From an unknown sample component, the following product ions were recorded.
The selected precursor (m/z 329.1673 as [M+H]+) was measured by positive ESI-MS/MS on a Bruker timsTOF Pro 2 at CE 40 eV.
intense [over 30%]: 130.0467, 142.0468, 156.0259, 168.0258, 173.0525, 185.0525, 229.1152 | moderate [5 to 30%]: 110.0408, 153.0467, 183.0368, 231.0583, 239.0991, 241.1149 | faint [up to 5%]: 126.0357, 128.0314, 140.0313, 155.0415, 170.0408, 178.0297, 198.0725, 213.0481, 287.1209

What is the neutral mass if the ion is [M+H]+? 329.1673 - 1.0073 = 328.1600 Da.
Of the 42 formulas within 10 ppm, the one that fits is C16H22F2N2O3 (+0.5 ppm, RDBE 6).
Fragment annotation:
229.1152 C11H15F2N2O+, loss of C5H8O2
185.0525 C8H7F2N2O+, loss of C8H16O2
173.0525 C7H7F2N2O+, loss of C9H16O2
156.0259 C7H4F2NO+, loss of C9H19NO2
130.0467 C6H6F2N+, loss of C10H17NO3
Q: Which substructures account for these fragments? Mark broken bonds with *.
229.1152 *Nc1c(F)cc(C(=O)NCC(C)C)cc1F
185.0525 *CNC(=O)c1cc(F)c(N*)c(F)c1
173.0525 *NC(=O)c1cc(F)c(N*)c(F)c1
130.0467 *Nc1c(F)cc(*)cc1F
Output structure CC(C)CNC(=O)c1cc(F)c(NC(=O)COC(C)C)c(F)c1, formula C16H22F2N2O3.
